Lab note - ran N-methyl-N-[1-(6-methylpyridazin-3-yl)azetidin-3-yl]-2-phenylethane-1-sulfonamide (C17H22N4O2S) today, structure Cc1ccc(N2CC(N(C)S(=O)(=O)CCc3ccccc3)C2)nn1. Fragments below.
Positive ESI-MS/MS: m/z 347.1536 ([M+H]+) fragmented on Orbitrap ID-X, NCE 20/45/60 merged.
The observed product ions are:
- 57.0572	6
- 95.0604	4
- 105.0698	28
- 122.0712	60
- 134.0712	16
- 135.0788	8
- 148.0868	9
- 347.1531	100
